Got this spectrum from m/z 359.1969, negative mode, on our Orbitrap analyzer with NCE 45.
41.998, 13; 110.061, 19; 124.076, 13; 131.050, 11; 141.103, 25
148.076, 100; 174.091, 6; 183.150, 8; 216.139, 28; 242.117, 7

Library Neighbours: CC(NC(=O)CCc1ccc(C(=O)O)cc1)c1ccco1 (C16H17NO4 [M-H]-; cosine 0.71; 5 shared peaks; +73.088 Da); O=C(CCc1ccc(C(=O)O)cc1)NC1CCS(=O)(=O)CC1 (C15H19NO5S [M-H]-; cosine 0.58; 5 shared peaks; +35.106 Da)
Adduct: [M-H]-
Formula: C20H28N2O4
Precursor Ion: C20H27N2O4-
Smiles: CC(C)N(C)C(=O)C1CCN(C(=O)CCc2ccc(C(=O)O)cc2)CC1
